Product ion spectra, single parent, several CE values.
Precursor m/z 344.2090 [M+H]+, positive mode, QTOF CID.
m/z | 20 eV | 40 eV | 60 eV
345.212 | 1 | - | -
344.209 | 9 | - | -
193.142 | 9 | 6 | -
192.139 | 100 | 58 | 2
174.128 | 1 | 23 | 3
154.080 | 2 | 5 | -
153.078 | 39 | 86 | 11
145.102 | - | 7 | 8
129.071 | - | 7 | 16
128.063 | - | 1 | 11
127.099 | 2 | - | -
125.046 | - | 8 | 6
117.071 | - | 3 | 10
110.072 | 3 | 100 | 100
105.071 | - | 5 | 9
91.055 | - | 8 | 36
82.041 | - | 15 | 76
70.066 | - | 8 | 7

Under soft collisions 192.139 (C12H18NO+) leads; under hard collisions 110.072 (C5H8N3+) leads.
Question: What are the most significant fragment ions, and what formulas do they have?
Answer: 192.139 C12H18NO+, 174.128 C12H16N+, 153.078 C6H9N4O+, 129.071 C10H9+, 128.063 C10H8+, 117.071 C9H9+, 110.072 C5H8N3+, 91.055 C7H7+
Question: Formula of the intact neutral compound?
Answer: C18H25N5O2
Question: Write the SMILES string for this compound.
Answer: CCn1ncnc1CNC(=O)N1CCC(c2ccccc2)C(CO)C1
Question: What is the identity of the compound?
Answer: (3R,4R)-N-[(1-ethyl-1H-1,2,4-triazol-5-yl)methyl]-3-(hydroxymethyl)-4-phenylpiperidine-1-carboxamide
